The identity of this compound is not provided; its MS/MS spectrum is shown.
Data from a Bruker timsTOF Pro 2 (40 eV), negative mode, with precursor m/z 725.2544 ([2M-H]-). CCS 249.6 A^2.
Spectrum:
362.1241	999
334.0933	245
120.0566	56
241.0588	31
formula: C17H16F3N5O
smiles: Cn1c(C(=O)NC2(c3nnc[nH]3)CCC2)cc2cc(C(F)(F)F)ccc21
